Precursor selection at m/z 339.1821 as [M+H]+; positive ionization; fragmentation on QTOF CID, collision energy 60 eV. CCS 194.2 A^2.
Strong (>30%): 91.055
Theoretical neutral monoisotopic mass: 338.1743
Chemical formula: C19H22N4O2
MS2 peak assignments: 91.055 C7H7+
Which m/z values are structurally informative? 91.055 = benzyl/tropylium
Resolved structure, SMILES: CCn1nc(C(=O)NC2C3CN(Cc4ccccc4)CC32)ccc1=O
